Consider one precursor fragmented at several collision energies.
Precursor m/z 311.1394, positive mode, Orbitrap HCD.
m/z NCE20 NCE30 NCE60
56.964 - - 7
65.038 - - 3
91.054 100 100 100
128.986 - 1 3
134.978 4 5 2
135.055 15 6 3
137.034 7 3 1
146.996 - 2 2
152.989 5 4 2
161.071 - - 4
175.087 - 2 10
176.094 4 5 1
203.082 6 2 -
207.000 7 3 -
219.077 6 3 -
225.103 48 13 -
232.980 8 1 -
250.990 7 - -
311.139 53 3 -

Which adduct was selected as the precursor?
[M+H]+
Annotated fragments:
225.103 C14H13N2O+, 175.087 C10H11N2O+, 91.054 C7H7+
Formula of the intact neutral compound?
C18H18N2O3
Can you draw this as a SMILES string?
Cc1nc2c(OCc3ccccc3)cccn2c(=O)c1CCO
